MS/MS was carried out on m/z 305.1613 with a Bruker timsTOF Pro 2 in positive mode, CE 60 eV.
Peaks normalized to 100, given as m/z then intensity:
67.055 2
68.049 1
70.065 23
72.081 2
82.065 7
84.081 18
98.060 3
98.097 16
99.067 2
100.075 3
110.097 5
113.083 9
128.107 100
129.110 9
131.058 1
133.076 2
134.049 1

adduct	[M+H]+
formula	C15H20N4O3
smiles	CC1CN(C(C)C(=O)Nc2ccc3[nH]c(=O)[nH]c3c2)CCO1
